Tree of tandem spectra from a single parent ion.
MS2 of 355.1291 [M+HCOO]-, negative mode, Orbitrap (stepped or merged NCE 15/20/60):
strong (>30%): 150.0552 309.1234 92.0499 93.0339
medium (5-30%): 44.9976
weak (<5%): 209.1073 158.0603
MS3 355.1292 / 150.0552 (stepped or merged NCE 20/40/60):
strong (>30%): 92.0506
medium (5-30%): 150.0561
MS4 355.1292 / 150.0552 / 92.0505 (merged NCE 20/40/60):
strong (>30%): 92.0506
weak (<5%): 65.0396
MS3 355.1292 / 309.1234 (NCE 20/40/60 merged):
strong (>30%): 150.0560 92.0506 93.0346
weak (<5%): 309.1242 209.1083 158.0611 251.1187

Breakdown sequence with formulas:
C19H19N2O5-, minus C11H11NO3 gives C8H8NO2-, minus C2H2O2 gives C6H6N-
C19H19N2O5-, minus CH2O2 gives C18H17N2O3-
Proposed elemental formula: C18H18N2O3. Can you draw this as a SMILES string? O=C(COc1ccccc1)NC1CC(=O)N(c2ccccc2)C1.
